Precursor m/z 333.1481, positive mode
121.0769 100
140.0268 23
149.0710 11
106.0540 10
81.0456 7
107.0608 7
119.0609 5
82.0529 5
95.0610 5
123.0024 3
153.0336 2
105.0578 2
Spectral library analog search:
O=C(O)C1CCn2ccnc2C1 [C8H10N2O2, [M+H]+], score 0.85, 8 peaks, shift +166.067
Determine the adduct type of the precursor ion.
[M+H]+
Which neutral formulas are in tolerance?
C10H20F4N6S (+0.6 ppm), C20H22F2S (-0.6 ppm), C17H21ClN4O (+1.3 ppm), C17H26ClFOS (+9.4 ppm); 60 CHNOPSFCl formulas within 10 ppm
State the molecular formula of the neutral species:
C17H21ClN4O
Which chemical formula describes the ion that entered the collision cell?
C17H22ClN4O+
What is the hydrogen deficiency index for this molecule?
9
Which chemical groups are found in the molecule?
amide, tertiary amine, benzene ring, imidazole, aryl chloride
Proposed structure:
CN(C)Cc1ccc(NC(=O)C2CCc3nccn3C2)cc1Cl
What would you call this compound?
N-{3-chloro-4-[(dimethylamino)methyl]phenyl}-5H,6H,7H,8H-imidazo[1,2-a]pyridine-6-carboxamide
Instrument:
Bruker timsTOF Pro 2
CE:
60 eV
Collision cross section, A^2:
188.6
